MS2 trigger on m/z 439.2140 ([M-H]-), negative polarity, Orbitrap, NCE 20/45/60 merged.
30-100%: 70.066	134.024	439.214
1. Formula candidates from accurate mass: C24H29FN4O3 (-2.5 ppm), C16H31ClF2N8O2 (-3.1 ppm), C23H36O6S (-4.5 ppm); 62 CHNOPSFCl formulas within 5 ppm
2. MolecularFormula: C24H29FN4O3
3. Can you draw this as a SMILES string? COc1ccc(NC(=O)N2CCCN(C3CCN(Cc4ccc(F)cc4)C3=O)CC2)cc1
4. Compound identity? 4-{1-[(4-FLUOROPHENYL)METHYL]-2-OXOPYRROLIDIN-3-YL}-N-(4-METHOXYPHENYL)-1,4-DIAZEPANE-1-CARBOXAMIDE
